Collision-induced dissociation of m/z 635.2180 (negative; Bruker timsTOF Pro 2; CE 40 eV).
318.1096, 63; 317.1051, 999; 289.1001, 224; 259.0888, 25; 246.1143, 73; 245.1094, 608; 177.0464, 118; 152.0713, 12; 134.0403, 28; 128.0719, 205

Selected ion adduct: [2M-H]-
Mass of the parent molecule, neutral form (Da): 318.1128
Which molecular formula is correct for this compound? C15H15FN4O3
Substructures: carboxylic acid, amide, benzene ring, pyrrolidine, aryl fluoride
Enter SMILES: n1nn(-c2ccc(F)cc2)cc1C(=O)N1CCC(C)(C(=O)O)C1
